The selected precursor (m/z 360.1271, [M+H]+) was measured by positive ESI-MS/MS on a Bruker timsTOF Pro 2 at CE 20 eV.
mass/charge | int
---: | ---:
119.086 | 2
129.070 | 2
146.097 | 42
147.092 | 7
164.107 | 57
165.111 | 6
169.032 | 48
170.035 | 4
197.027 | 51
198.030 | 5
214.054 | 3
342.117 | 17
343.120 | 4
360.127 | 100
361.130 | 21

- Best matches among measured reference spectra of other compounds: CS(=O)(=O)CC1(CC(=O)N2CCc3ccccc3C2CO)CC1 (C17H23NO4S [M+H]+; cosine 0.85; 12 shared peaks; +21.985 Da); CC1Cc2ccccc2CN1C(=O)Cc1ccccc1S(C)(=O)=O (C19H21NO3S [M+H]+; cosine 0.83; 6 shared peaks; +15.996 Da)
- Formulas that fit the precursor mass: C19H21NO4S (+1.9 ppm), C9H22FN7O3S2 (-3.2 ppm), C16H19F2NO6 (+5.0 ppm), C10H20F3N7S2 (+6.8 ppm); 85 CHNOPSFCl formulas within 10 ppm
- Which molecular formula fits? C19H21NO4S
- Main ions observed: 342.117 C19H20NO3S+; 214.054 C9H12NO3S+; 197.027 C9H9O3S+; 169.032 C8H9O2S+; 164.107 C10H14NO+; 146.097 C10H12N+
- Notes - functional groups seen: amide, sulfone, alcohol, benzene ring
- Compound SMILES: CS(=O)(=O)c1ccccc1CC(=O)N1CCc2ccccc2C1CO
